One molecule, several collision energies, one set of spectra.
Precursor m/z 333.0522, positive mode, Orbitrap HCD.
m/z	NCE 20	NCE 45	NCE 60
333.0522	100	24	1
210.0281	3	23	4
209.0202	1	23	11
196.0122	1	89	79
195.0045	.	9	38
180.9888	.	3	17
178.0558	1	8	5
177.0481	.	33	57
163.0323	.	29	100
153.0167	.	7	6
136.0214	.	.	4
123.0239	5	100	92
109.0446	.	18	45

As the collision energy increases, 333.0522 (C16H14FN2OS2+) gives way to 163.0323 (C8H7N2S+) as the dominant ion.
- Precursor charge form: [M+H]+
- What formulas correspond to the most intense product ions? 210.0281 C9H10N2S2+, 209.0202 C9H9N2S2+, 196.0122 C8H8N2S2+, 195.0045 C8H7N2S2+, 180.9888 C7H5N2S2+, 163.0323 C8H7N2S+, 123.0239 C7H4FO+, 109.0446 C7H6F+
- what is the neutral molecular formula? C16H13FN2OS2
- Proposed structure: Cc1sc2ncnc(SCC(=O)c3ccccc3F)c2c1C
